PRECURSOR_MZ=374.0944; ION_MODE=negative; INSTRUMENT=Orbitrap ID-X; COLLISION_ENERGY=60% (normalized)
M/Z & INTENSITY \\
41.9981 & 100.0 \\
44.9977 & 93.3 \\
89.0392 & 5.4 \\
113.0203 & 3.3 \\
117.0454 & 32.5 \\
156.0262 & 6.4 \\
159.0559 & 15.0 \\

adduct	[M+HCOO]-
neutral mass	329.0976
candidate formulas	C12H13F6N3O (-0.3 ppm), C10H18F2N3O5P (+3.0 ppm), C10H21FN3O4PS (-3.8 ppm), C17H13F2N3O2 (-4.2 ppm); 30 CHNOPSFCl formulas within 5 ppm
formula	C17H13F2N3O2
precursor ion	C18H14F2N3O4-
fragments	159.0559 C9H7N2O-; 156.0262 C7H4F2NO-; 117.0454 C7H5N2-; 113.0203 C6H3F2-; 41.9981 CNO-
groups	amide; benzene ring; aryl fluoride
smiles	O=C(NCCc1nnc(-c2ccccc2)o1)c1ccc(F)c(F)c1
